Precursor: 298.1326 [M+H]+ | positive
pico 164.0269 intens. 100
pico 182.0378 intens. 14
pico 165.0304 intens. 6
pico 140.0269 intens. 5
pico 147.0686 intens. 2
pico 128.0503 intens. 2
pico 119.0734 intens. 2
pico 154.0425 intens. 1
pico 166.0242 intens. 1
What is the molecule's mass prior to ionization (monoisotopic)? 297.1244. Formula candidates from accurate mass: C11H21ClFN3O3 (-0.8 ppm), C7H20ClN9S (+0.8 ppm), C14H20ClN3O2 (+3.1 ppm), C7H14F3N9O (-6.8 ppm), C17H16FN3O (-8.1 ppm); 28 CHNOPSFCl formulas within 10 ppm. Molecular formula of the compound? C14H20ClN3O2. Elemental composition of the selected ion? C14H21ClN3O2+. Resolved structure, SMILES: CCNc1ccc(Cl)cc1C(=O)NCC(=O)N(C)CC. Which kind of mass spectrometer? Bruker timsTOF Pro 2. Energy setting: 40 eV. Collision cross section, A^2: 171.9.
